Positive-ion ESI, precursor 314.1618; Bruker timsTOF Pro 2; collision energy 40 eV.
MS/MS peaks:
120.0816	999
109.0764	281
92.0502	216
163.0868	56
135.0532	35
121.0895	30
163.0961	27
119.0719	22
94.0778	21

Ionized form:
[M+H]+
Molecular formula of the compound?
C16H19N5O2
Proposed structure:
CC(NC(=O)NCc1ccccn1)c1ccc(NC(N)=O)cc1
